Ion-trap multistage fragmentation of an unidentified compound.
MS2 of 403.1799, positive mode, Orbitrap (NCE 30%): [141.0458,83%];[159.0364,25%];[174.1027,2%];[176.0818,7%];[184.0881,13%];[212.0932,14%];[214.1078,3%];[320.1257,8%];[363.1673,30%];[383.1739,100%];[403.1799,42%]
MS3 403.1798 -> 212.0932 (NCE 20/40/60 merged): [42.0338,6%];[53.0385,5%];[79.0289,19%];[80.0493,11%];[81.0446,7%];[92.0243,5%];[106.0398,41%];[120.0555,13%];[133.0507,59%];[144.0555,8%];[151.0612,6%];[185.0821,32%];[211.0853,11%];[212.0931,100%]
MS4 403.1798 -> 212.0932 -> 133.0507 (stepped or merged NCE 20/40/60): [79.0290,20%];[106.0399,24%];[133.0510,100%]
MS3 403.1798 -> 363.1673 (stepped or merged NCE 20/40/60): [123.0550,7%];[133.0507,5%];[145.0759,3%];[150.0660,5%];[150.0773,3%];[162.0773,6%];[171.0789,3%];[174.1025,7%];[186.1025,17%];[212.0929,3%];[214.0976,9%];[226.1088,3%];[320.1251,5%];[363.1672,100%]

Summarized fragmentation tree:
C18H21F2N8O+ -(C7H11F2N3O)-> C11H10N5+ -(C5H5N)-> C6H5N4+
C18H21F2N8O+ -(F2H2)-> C18H19N8O+
adduct	[M+H]+
formula	C18H20F2N8O
smiles	Cn1cc(C(=O)N2CC3CN(c4ncnc5c4ncn5C)CC3C2)c(C(F)F)n1
